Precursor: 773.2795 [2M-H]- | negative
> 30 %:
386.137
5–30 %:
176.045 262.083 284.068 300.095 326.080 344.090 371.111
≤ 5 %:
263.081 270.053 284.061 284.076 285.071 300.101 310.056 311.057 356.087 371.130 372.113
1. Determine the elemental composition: C19H21N3O6
2. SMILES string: COc1cc(C2C(C(=O)OC(C)C)=C(C)Nc3[nH]c(=O)[nH]c(=O)c32)ccc1O
3. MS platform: Bruker timsTOF Pro 2
4. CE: 60 eV
5. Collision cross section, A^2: 284.5
